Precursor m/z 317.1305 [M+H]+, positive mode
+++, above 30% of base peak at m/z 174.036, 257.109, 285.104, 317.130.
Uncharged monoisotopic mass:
316.1223
Candidate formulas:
C10H23ClFN4O2P (+0.3 ppm), C12H21ClN6S (-1.5 ppm), C17H17FN2O3 (+2.9 ppm); 55 CHNOPSFCl formulas within 10 ppm
Molecular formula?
C17H17FN2O3
Q: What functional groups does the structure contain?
ester; amide; methoxy; benzene ring; pyridine; piperidine; aryl fluoride
Compound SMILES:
COC(=O)C1CCCCN1C(=O)c1cc(F)cc2cccnc12
Assigned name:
methyl 1-(6-fluoroquinoline-8-carbonyl)piperidine-2-carboxylate
MS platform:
Bruker timsTOF Pro 2
Energy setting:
20 eV
Collision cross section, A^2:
168.6
